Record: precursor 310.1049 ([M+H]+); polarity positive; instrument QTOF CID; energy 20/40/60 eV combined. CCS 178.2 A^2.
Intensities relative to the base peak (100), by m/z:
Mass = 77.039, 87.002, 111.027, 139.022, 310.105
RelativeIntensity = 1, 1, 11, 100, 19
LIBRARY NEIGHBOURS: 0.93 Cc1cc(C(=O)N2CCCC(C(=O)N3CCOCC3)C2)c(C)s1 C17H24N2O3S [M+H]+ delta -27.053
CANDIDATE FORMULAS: C7H16F4N5O2P (-0.5 ppm), C14H19N3OS2 (+2.2 ppm), C9H11F4N7O (+4.9 ppm), C15H20NO2PS (+7.7 ppm), C14H13F6N (+7.8 ppm); 49 CHNOPSFCl formulas within 10 ppm
FORMULA: C14H19N3OS2
FRAGMENTS: 139.022 C7H7OS+; 111.027 C6H7S+
SMILES: Cc1scc(C(=O)NCc2nnc(C(C)(C)C)s2)c1C
